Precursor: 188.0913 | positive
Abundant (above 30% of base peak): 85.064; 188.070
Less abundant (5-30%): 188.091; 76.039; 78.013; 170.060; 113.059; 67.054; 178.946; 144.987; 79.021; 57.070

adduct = [M+H]+
candidate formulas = C8H13NO4 (-2.3 ppm), C9H14FNS (+4.9 ppm)
formula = C8H13NO4
precursor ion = C8H14NO4+
fragments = 113.059 C6H9O2+, 85.064 C5H9O+, 76.039 C2H6NO2+
instrument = Orbitrap ID-X
collision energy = 20% (normalized)
